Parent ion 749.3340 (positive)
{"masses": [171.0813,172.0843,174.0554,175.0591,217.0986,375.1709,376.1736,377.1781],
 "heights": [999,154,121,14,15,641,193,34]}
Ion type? [2M+H]+
Top-ranked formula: C23H22N2O3
What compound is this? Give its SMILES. COc1ccc2cc(CN(C)C(=O)c3ccc4c(c3)CCC(=O)N4)ccc2c1
MS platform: Bruker timsTOF Pro 2
Energy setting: 20/40/60 eV combined
CCS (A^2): 270.4
